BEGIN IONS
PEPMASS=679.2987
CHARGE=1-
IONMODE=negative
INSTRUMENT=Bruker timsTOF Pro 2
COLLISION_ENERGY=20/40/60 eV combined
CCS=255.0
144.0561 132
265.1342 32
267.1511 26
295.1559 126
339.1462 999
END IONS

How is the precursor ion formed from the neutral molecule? [2M-H]-
Molecular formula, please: C18H20N4O3
Interpreted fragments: 339.1462 C18H19N4O3-, 295.1559 C17H19N4O-, 144.0561 C8H6N3-
Tentative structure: O=C(O)C1CC2CCCCC2N1C(=O)c1ccc(-n2ccnn2)cc1
